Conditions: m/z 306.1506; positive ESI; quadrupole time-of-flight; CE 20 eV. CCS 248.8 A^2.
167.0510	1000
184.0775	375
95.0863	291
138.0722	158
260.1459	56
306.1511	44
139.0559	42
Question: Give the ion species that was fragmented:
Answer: [M+H]+
Question: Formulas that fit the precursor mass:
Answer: C12H23F4NOS (-1.1 ppm), C17H20FNO3 (+2.0 ppm), C14H25Cl2N3 (+2.5 ppm), C20H19NO2 (+5.7 ppm); 27 CHNOPSFCl formulas within 10 ppm
Question: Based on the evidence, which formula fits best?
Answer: C17H20FNO3
Question: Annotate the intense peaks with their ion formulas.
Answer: 260.1459 C16H19FNO+; 184.0775 C9H11FNO2+; 167.0510 C9H8FO2+; 139.0559 C8H8FO+; 138.0722 C8H9FN+; 95.0863 C7H11+
Question: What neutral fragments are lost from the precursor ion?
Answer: CH2O2 (formic acid (or H2O + CO)) to 260.1459
Question: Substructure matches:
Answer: carboxylic acid; amide; benzene ring; aryl fluoride
Question: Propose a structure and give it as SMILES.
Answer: Cc1cc(C(NC(=O)CC2=CCCCC2)C(=O)O)ccc1F
Question: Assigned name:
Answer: 2-[2-(cyclohex-1-en-1-yl)acetamido]-2-(4-fluoro-3-methylphenyl)acetic acid
